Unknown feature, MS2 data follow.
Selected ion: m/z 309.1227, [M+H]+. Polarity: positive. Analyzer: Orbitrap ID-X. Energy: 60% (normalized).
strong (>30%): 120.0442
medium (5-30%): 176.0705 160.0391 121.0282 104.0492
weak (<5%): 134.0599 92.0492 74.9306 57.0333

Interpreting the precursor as [M+H]+ gives M = 309.1227 - 1.0073, i.e. 308.1154 Da.
Tolerance 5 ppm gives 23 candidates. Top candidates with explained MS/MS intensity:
C12H17N6O2P +1.2 ppm, 97%
C18H16N2O3 -2.2 ppm, 97%
C11H13FN8O2 +2.8 ppm, 97%
Candidate C18H16N2O3 preferred (-2.2 ppm, RDBE 12); candidates such as C12H17N6O2P achieve the same coverage only with more heteroatom kinds.
Fragments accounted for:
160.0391 C9H6NO2+, loss of C9H11NO
120.0442 C7H6NO+, loss of C11H11NO2
104.0492 C7H6N+, loss of C11H11NO3
92.0492 C6H6N+, loss of C12H11NO3
Annotated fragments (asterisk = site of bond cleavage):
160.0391 *c1nc2c(C)cccc2c(=O)o1
120.0442 *C(=O)Nc1ccc(*)cc1
92.0492 *Nc1ccc(*)cc1
The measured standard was N-[4-(8-methyl-4-oxo-4H-3,1-benzoxazin-2-yl)phenyl]propanamide (C18H16N2O3), SMILES CCC(=O)Nc1ccc(-c2nc3c(C)cccc3c(=O)o2)cc1.
